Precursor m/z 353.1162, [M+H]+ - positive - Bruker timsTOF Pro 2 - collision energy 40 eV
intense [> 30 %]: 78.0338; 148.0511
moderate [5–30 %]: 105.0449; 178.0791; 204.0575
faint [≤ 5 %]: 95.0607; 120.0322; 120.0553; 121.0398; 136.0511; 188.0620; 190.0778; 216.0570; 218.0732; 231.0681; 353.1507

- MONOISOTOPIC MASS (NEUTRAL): 352.1084
- Which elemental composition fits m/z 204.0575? C10H7FN3O+
- Which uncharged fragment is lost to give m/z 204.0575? C7H7N3O
- Candidate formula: C17H13FN6O2
- Elucidated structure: O=C(Cn1nc2ccccn2c1=O)Nc1ccc(-n2cccn2)c(F)c1
- Which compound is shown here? N-[3-fluoro-4-(1H-pyrazol-1-yl)phenyl]-2-{3-oxo-2H,3H-[1,2,4]triazolo[4,3-a]pyridin-2-yl}acetamide
